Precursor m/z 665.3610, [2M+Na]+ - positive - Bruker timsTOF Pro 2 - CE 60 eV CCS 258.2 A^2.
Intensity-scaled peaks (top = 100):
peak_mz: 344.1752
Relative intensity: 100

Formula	C17H24FN3O2
